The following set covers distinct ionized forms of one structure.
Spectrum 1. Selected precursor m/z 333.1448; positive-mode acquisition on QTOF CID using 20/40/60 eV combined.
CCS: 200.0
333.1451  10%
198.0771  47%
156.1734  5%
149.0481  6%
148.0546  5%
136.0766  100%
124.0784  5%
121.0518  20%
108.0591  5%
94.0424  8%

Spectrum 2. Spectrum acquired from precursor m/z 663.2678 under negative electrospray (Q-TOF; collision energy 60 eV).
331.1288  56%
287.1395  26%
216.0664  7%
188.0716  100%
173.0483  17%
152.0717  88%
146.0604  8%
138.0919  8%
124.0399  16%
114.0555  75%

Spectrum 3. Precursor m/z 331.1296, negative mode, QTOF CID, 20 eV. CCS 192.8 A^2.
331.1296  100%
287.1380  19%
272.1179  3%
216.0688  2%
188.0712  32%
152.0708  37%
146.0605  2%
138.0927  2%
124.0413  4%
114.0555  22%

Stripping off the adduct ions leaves 332.1375 from 333.1448 as [M+H]+, 332.1375 from 663.2678 as [2M-H]-, 332.1369 from 331.1296 as [M-H]-.
1. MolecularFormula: C17H20N2O5
2. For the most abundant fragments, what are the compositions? from the [M+H]+ precursor, 149.0481 C8H7NO2+, 148.0546 C9H8O2+, 136.0766 C8H10NO+, 124.0784 C7H10NO+, 94.0424 C6H6O+
3. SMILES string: N1(C(=O)C2CC(=O)N(c3ccc(OC)cc3)C2)CCCC1C(=O)O
4. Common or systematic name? (2R)-1-[1-(4-methoxyphenyl)-5-oxopyrrolidine-3-carbonyl]pyrrolidine-2-carboxylic acid
